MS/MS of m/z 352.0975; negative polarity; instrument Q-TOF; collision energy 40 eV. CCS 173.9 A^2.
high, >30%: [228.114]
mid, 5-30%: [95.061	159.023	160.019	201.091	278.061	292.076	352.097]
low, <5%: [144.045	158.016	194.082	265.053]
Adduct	[M-H]-
Neutral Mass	353.1045
Precursor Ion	C15H18N3O5S-
Fragments	292.076 C13H14N3O3S-, 278.061 C12H12N3O3S-, 194.082 C10H12NO3-, 159.023 C5H7N2O2S-, 95.061 C5H7N2-
Neutral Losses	C2H4O2 (acetic acid) to 292.076; C3H6O2 (C3H6O2 (methyl acetate or propionic acid)) to 278.061
Formula	C15H19N3O5S
Rdbe	8
Groups	carboxylic acid; methoxy; aniline nitrogen; sulfonamide; benzene ring; imidazole
Smiles	COc1ccc(CCC(=O)O)cc1NS(=O)(=O)c1cnc(C)n1C
